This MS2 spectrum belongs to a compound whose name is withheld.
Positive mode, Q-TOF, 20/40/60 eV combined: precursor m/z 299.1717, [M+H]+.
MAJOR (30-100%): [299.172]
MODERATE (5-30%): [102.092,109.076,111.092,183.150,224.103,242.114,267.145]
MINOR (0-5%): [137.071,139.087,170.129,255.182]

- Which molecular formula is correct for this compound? C13H22N4O4
- Compound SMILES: COCCN1CCN(C(=O)Cn2nc(C)oc2=O)CC1C
- Which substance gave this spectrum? 3-{2-[4-(2-methoxyethyl)-3-methylpiperazin-1-yl]-2-oxoethyl}-5-methyl-2,3-dihydro-1,3,4-oxadiazol-2-one
